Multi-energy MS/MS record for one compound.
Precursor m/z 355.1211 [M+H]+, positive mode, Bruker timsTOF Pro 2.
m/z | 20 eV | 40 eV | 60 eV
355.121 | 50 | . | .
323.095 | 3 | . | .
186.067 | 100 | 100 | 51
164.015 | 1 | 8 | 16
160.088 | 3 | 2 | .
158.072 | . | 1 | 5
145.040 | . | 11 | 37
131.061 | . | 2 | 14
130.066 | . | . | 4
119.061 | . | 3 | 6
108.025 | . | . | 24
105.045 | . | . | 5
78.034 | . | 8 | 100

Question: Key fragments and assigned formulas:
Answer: 164.015 C8H3FNO2+, 108.025 C6H3FN+, 78.034 C5H4N+
Question: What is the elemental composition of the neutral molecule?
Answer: C18H15FN4O3
Question: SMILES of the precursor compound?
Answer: COC(=O)c1cc(F)ccc1NC(=O)c1cnn(-c2ccccn2)c1C
Question: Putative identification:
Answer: methyl 5-fluoro-2-[5-methyl-1-(pyridin-2-yl)-1H-pyrazole-4-amido]benzoate
